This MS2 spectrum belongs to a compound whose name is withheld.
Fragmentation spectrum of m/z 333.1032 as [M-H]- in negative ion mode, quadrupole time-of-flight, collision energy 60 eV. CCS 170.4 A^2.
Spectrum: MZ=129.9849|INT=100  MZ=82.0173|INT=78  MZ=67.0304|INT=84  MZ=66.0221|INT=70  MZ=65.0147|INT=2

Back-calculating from [M-H]-, 333.1032 + 1.0073 yields a neutral mass of 334.1105 Da.
Of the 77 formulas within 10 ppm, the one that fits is C15H18N4O3S (+1.5 ppm, RDBE 9).
Fragment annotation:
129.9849 C3H2N2O2S-, loss of C12H15N2O
67.0304 C3H3N2-, loss of C12H14N2O3S
66.0221 C3H2N2-, loss of C12H15N2O3S
Fragment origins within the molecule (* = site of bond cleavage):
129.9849 *S(=O)(=O)c1cn[nH]c1
67.0304 *c1cn[nH]c1
66.0221 *c1cn[nH]c1
Conclusion: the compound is O=C1CCCCN1Cc1cccc(NS(=O)(=O)c2cn[nH]c2)c1, formula C15H18N4O3S.
